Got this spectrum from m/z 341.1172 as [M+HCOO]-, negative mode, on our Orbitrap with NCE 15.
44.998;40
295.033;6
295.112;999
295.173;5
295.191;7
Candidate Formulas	C9H21ClN6OS (+1.3 ppm), C14H20N2O3S (-1.6 ppm), C16H21ClO3 (+3.6 ppm); 16 CHNOPSFCl formulas within 5 ppm
Formula	C14H20N2O3S
Precursor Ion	C15H21N2O5S-
Fragments	295.112 C14H19N2O3S-
Groups	amide, methoxy, thiophene
Smiles	COC1(C(=O)Nc2csc(C(N)=O)c2)CCCCCC1
